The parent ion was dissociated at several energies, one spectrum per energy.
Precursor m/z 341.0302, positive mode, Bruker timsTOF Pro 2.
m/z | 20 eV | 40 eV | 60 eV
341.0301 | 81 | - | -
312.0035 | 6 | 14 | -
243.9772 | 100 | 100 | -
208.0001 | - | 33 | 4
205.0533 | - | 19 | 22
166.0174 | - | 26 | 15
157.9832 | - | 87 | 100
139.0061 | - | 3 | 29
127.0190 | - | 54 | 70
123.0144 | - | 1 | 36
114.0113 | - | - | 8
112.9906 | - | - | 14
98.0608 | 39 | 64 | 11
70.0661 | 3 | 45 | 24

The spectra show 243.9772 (C8H7ClN3S2+) as the strongest signal at low energy, with 157.9832 (C6H5ClNS+) taking its place at high energy.
ADDUCT	[M+H]+
FRAGMENTS	312.0035 C12H11ClN3OS2+; 243.9772 C8H7ClN3S2+; 208.0001 C8H6N3S2+; 205.0533 C11H10ClN2+; 157.9832 C6H5ClNS+; 123.0144 C6H5NS+; 98.0608 C5H8NO+; 70.0661 C4H8N+
FORMULA	C13H13ClN4OS2
SMILES	O=C(Nc1ccc(Sc2nncs2)c(Cl)c1)C1CCNC1
NAME	N-[3-chloro-4-(1,3,4-thiadiazol-2-ylsulfanyl)phenyl]pyrrolidine-3-carboxamide
